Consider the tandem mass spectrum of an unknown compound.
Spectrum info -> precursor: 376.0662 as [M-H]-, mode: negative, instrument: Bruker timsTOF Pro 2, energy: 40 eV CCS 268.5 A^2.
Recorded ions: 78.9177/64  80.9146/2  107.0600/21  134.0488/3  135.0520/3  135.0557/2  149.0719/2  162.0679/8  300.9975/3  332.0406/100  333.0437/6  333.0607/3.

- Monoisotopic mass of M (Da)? 377.0739
- Assign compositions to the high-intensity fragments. 332.0406 C15H15BrN3O-; 162.0679 C8H8N3O-; 134.0488 C7H6N2O-; 107.0600 C6H7N2-; 78.9177 Br-
- Fragment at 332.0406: C15H15BrN3O-
- Neutral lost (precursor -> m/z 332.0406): C2H4O
- Provide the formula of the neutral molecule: C17H20BrN3O2
- Elucidated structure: CC1Cc2c(C(=O)N(C)Cc3ccc(Br)cc3)n[nH]c2C(C)O1
- Title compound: rac-(5R,7S)-N-[(4-bromophenyl)methyl]-N,5,7-trimethyl-1H,4H,5H,7H-pyrano[3,4-c]pyrazole-3-carboxamide
